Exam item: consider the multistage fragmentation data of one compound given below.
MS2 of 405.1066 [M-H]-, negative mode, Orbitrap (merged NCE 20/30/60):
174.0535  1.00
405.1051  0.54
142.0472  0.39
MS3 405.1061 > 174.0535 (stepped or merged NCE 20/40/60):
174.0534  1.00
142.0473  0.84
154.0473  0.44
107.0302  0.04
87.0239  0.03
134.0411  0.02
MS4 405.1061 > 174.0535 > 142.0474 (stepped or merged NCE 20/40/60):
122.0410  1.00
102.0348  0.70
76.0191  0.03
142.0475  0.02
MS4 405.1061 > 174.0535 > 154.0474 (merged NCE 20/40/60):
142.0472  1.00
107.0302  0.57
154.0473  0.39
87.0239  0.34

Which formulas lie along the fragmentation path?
C20H16F3N2O4- -(C12H9NO4)-> C8H7F3N- -(CHF)-> C7H6F2N-
C20H16F3N2O4- -(C12H9NO4)-> C8H7F3N- -(FH)-> C8H6F2N-
1. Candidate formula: C20H17F3N2O4
2. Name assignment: Tasquinimod
3. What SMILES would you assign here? COc1cccc2c1c(O)c(C(=O)N(C)c1ccc(C(F)(F)F)cc1)c(=O)n2C
